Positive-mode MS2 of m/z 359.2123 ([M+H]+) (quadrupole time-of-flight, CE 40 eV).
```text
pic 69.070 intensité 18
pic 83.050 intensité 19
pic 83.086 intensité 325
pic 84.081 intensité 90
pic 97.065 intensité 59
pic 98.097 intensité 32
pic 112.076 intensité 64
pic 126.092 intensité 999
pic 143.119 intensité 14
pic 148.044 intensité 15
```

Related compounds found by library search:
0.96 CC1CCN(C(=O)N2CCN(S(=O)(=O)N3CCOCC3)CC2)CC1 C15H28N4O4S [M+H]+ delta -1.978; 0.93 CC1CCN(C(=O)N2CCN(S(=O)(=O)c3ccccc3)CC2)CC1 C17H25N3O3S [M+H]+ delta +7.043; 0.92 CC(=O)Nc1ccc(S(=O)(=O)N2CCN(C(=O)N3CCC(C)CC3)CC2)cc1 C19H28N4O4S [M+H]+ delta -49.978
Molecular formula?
C16H30N4O3S
Which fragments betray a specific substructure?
84.081 = tetrahydropyridinium (piperidine type)
Top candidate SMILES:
C1CN(C(=O)N2CCC(C)CC2)CCN1S(=O)(=O)N1CCCCC1
